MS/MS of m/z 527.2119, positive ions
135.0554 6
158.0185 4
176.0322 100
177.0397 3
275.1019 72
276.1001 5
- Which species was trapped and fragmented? [2M+Na]+
- What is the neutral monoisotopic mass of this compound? 252.1110
- Predicted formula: C12H16N2O4
- Which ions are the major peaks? 135.0554 C7H7N2O+
- Proposed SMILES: CCCN(CC(=O)O)C(=O)c1ccc(C)[nH]c1=O
- Which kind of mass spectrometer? Bruker timsTOF Pro 2
- Collision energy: 40 eV
- Collision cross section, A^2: 220.1
